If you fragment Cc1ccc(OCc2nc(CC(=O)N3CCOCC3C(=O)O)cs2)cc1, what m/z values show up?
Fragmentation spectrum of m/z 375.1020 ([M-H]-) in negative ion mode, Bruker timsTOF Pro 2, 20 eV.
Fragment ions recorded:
**big peaks** 130.051 [C5H8NO3-], 218.065 [C12H12NOS-], 244.043 [C13H10NO2S-]
**mid-size peaks** 224.063, 262.053, 331.111 [C17H19N2O3S-], 375.101 [C18H19N2O5S-]
**small peaks** 107.050 [C7H7O-]
CCS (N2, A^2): 199.9
